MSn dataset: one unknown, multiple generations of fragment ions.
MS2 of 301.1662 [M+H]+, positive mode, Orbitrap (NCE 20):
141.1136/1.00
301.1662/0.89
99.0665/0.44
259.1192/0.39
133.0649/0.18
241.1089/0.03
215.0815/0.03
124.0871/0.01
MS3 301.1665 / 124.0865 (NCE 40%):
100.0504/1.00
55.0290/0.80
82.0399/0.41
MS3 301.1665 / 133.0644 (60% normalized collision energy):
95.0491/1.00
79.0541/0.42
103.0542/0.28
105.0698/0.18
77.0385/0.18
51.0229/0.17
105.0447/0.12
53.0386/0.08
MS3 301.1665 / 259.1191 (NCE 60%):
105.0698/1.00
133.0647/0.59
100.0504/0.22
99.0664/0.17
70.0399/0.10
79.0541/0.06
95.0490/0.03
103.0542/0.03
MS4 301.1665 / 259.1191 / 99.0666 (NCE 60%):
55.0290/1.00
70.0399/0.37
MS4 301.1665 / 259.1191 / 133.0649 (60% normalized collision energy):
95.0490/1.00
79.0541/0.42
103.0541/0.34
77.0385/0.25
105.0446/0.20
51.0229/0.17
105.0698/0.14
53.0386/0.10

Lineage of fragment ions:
C16H21N4O2+, minus C10H11NO2 gives C6H10N3+
C16H21N4O2+, minus C7H12N4O gives C9H9O+
C16H21N4O2+, minus C3H6 gives C13H15N4O2+, minus C10H8O2 gives C3H7N4+
C16H21N4O2+, minus C3H6 gives C13H15N4O2+, minus C4H6N4O gives C9H9O+
Formula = C16H20N4O2
Smiles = CC(C)n1cnnc1CNC(=O)C1CCOc2ccccc21
